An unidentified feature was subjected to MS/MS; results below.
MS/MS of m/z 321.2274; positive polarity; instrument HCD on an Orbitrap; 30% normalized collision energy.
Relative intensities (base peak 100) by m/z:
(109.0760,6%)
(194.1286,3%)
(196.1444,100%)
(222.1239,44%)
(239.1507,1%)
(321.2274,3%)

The [M+H]+ assignment implies a neutral mass of 321.2274 - 1.0073 = 320.2201 Da.
Formula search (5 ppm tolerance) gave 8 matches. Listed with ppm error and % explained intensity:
C12H29ClN8 -0.8 ppm, 31%
C10H25FN10O +1.4 ppm, 69%
C17H28N4O2 -3.4 ppm, 100%
C17H28N4O2 accounts for m/z 222.1239 as C11H16N3O2+, something the runner-up C10H25FN10O cannot do.
Selected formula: C17H28N4O2 (error -3.4 ppm, RDBE 6).
Interpreting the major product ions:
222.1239 C11H16N3O2+, loss of C6H13N
196.1444 C10H18N3O+, loss of C7H11NO
109.0760 C6H9N2+, loss of C11H20N2O2
Pieces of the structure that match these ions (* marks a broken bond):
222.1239 *C(=O)N1CCC(c2nnc(C(C)C)o2)CC1
196.1444 *N1CCC(c2nnc(C(C)C)o2)CC1
The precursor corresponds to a C17H28N4O2 species with structure CC(C)c1nnc(C2CCN(C(=O)NC3CCCCC3)CC2)o1.
